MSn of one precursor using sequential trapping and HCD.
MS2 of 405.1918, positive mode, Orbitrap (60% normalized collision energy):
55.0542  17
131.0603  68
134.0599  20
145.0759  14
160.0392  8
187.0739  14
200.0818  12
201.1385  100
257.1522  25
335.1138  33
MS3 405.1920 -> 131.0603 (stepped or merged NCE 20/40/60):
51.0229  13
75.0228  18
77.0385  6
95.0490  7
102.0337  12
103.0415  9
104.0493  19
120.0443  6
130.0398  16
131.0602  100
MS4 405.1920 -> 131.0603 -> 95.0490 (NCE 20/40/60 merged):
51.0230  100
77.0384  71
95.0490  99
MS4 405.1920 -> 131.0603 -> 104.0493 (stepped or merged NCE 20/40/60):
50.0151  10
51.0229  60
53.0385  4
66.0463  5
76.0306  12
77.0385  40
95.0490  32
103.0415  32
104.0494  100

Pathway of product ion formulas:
C23H25N4O3+ -(C15H18N2O3)-> C8H7N2+ -(CHN)-> C7H6N+
By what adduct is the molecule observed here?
[M+H]+
Empirical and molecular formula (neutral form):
C23H24N4O3
SMILES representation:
CC1CCN(c2ccc(-c3noc(CN4C(=O)COc5ccccc54)n3)cc2)CC1
Record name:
4-({3-[4-(4-METHYLPIPERIDIN-1-YL)PHENYL]-1,2,4-OXADIAZOL-5-YL}METHYL)-3,4-DIHYDRO-2H-1,4-BENZOXAZIN-3-ONE
